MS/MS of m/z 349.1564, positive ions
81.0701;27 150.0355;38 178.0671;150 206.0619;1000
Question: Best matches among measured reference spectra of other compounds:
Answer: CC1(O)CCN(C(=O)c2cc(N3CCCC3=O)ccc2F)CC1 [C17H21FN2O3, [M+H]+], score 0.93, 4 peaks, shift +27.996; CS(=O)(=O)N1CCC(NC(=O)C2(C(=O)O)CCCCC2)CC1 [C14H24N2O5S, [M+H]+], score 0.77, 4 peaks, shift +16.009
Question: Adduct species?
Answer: [M+H]+
Question: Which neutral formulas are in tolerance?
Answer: C20H25ClO3 (-0.3 ppm), C18H21FN2O4 (+1.7 ppm), C16H26F2N2S2 (-4.1 ppm), C11H26F2N4O2S2 (+7.5 ppm), C14H17FN8O2 (+9.4 ppm); 69 CHNOPSFCl formulas within 10 ppm
Question: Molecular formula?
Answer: C18H21FN2O4
Question: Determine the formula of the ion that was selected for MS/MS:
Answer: C18H22FN2O4+
Question: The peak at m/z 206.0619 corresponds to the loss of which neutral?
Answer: C7H13NO2
Question: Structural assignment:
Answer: OC(=O)C1CCC(NC(=O)c2cc(N3CCCC3=O)ccc2F)CC1
Question: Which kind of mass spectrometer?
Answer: Bruker timsTOF Pro 2
Question: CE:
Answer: 40 eV
Question: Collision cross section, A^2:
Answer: 179.2
